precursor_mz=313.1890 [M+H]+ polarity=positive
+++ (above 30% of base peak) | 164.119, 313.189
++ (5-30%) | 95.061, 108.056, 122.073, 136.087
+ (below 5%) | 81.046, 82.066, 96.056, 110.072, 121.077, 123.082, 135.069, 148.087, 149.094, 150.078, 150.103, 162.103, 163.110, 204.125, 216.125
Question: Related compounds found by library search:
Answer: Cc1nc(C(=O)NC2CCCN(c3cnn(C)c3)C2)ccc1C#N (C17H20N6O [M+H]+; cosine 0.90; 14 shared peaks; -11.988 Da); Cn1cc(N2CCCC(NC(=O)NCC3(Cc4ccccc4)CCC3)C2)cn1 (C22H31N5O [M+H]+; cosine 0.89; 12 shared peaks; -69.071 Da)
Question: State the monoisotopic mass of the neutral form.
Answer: 312.1811
Question: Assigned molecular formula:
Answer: C15H20N8
Question: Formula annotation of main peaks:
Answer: 164.119 C9H14N3+; 162.103 C9H12N3+; 150.078 C6H8N5+; 136.087 C7H10N3+; 122.073 C6H8N3+; 108.056 C5H6N3+; 95.061 C5H7N2+
Question: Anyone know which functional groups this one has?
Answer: piperidine, pyrazole
Question: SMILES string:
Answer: Cc1nnc2ccc(NC3CCCN(c4cnn(C)c4)C3)nn12
Question: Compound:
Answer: 1-(1-methyl-1H-pyrazol-4-yl)-N-{3-methyl-[1,2,4]triazolo[4,3-b]pyridazin-6-yl}piperidin-3-amine
Question: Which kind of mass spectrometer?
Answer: Bruker timsTOF Pro 2
Question: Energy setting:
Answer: 20/40/60 eV combined
Question: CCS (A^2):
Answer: 183.1
